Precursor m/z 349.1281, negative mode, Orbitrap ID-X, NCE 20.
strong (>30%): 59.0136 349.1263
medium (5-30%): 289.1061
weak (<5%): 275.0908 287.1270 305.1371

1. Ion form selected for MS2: [M-H]-
2. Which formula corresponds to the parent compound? C18H22O7
3. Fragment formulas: 289.1061 C16H17O5-; 275.0908 C15H15O5-; 59.0136 C2H3O2-
4. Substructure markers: 59.0136 = acetate or sugar cross-ring ion
5. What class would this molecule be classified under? Benzopyrans / 1-benzopyrans
6. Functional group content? carboxylic acid, alcohol, methoxy, benzene ring
7. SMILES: COc1cc(OC)c2c(=O)cc(CC(O)CCCCC(=O)O)oc2c1
